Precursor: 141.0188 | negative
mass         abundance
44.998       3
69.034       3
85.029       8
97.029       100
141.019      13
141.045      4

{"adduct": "[M-H]-", "candidate_formulas": "C4H8F2OS (-2.2 ppm), C6H6O4 (-3.7 ppm)", "formula": "C6H6O4", "precursor_ion": "C6H5O4-", "fragments": "97.029 C5H5O2-, 44.998 CHO2-", "class": "Fatty acids and conjugates", "np_class": "Fatty acids > Fatty Acids and Conjugates > Dicarboxylic acids", "smiles": "O=C(O)C=CC=CC(=O)O", "name": "trans,trans-Muconic acid", "instrument": "Orbitrap ID-X", "collision_energy": "NCE 15%"}
